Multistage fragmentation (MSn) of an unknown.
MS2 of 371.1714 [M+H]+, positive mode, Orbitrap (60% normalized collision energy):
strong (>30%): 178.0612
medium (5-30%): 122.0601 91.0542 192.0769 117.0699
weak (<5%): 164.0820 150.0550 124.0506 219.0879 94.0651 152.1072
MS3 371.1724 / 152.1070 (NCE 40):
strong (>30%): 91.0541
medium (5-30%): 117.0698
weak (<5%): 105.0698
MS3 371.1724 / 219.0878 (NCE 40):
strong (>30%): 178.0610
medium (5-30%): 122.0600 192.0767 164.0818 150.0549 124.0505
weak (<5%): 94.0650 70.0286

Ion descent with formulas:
C19H23N4O4+, minus C10H9N3O3 gives C9H14NO+
C19H23N4O4+, minus C9H12O2 gives C10H11N4O2+
Which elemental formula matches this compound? C19H22N4O4. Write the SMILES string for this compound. Cc1[nH]c2cc(=O)[nH]n2c(=O)c1CCC(=O)NC(CO)Cc1ccccc1.
